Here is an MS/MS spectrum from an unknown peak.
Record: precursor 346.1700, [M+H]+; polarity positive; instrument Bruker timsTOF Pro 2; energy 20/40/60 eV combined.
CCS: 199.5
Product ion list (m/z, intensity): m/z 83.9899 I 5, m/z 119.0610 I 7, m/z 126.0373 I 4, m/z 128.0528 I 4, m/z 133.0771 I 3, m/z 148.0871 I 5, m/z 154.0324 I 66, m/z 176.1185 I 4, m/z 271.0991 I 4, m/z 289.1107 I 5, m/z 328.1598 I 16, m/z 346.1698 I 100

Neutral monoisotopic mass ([M+H]+): 346.1700 - 1.0073 = 345.1627 Da
Entry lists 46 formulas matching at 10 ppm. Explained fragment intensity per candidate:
C17H23N5OS +1.1 ppm, 94%
C14H24FN5O2S -2.2 ppm, 93%
C15H28N3O2PS -3.7 ppm, 90%
C16H28ClN3OS -4.2 ppm, 90%
C14H27N5OS2 -8.6 ppm, 78%
Fragments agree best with C17H23N5OS, which has 9 rings plus double bonds and a +1.1 ppm error.
Explaining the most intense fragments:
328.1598 C17H22N5S+, loss of water (H2O)
289.1107 C14H17N4OS+, loss of C3H7N
176.1185 C10H14N3+, loss of C7H10N2OS
154.0324 C7H8NOS+, loss of C10H16N4
148.0871 C8H10N3+, loss of C9H14N2OS
128.0528 C6H10NS+, loss of C11H14N4O
126.0373 C6H8NS+, loss of C11H16N4O
119.0610 C7H7N2+, loss of C10H17N3OS
83.9899 C3H2NS+, loss of C14H22N4O
Each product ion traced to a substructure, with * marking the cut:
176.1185 *c1ccc(N2CCN(C)CC2)cn1
154.0324 *C(=O)c1csc(C(C)C)n1
128.0528 *c1csc(C(C)C)n1
126.0373 *c1csc(C(C)C)n1
The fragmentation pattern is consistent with n1cc(N2CCN(C)CC2)ccc1NC(=O)c1csc(C(C)C)n1, formula C17H23N5OS.
